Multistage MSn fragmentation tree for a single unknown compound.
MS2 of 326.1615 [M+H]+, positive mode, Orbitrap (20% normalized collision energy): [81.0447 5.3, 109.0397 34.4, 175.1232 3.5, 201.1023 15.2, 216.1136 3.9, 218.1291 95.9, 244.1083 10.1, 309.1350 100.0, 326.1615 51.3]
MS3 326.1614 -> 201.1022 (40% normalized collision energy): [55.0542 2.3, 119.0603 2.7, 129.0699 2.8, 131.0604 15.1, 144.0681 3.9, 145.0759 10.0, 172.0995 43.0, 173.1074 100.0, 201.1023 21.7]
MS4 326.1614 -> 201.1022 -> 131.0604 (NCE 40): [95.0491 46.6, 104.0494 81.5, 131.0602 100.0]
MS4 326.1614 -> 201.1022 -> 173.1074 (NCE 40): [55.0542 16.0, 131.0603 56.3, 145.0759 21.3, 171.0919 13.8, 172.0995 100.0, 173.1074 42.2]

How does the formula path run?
C17H20N5O2+ -(C5H7N3O)-> C12H13N2O+ -(C4H6O)-> C8H7N2+
C17H20N5O2+ -(C5H7N3O)-> C12H13N2O+ -(CO)-> C11H13N2+
1. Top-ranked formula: C17H19N5O2
2. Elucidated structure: NC(=O)c1ccc(N2CCCCC2)c(NC(=O)c2ccnnc2)c1
